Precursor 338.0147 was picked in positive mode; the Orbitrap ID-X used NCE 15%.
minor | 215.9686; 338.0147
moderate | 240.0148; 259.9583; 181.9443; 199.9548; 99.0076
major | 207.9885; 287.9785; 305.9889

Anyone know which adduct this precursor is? [M+H]+
Neutral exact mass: 337.0079
Formulas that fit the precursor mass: C16H10Cl2FNO2 (+0.5 ppm), C14H11NO5S2 (-1.3 ppm), C12H2F3N5O4 (+4.6 ppm); 47 CHNOPSFCl formulas within 5 ppm
Molecular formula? C14H11NO5S2
Formula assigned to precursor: C14H12NO5S2+
Which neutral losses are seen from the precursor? CH4O (methanol) to 305.9889
Enter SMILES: COC(=O)c1sc(-c2cccs2)cc1NC(=O)C=CC(=O)O
